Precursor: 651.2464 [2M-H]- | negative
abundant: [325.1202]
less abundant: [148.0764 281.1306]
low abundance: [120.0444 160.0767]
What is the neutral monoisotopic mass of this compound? 326.1267
Q: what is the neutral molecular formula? C18H18N2O4
Tentative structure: CNC(=O)c1cccc(CCNC(=O)c2ccc(C(=O)O)cc2)c1
Instrument: Bruker timsTOF Pro 2
Which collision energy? stepped 20/40/60 eV
CCS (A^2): 247.5
